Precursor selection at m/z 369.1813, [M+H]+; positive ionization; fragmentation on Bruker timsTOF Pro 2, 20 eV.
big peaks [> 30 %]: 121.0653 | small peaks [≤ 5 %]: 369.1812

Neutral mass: 368.1736. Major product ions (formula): 121.0653 C8H9O+. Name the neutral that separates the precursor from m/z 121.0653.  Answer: C13H16N2O3. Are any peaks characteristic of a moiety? 121.0653 = methoxybenzyl. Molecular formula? C21H24N2O4. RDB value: 11. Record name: 3-{4-[(4-methoxyphenyl)methyl]-1,4-diazepane-1-carbonyl}benzoic acid. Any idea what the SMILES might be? COc1ccc(CN2CCCN(C(=O)c3cccc(C(=O)O)c3)CC2)cc1.
